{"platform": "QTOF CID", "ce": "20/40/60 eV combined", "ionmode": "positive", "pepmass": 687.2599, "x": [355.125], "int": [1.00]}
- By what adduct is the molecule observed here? [2M+Na]+
- exact_mass_neutral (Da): 332.1348
- Write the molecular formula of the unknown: C15H19F3N2O3
